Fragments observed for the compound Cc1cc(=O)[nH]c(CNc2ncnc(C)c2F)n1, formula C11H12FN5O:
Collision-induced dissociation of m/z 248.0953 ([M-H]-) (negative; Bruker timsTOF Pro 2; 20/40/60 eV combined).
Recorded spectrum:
high: 228.089 [C11H10N5O-],248.095 [C11H11FN5O-]
mid: 109.041 [C5H5N2O-],210.078 [C11H8N5-],212.069 [C11H8N4O-],213.066 [C10H7N5O-]
low: 118.041 [C6H4N3-],126.047 [C5H5FN3-],159.068,188.058,201.078 [C10H9N4O-],227.081
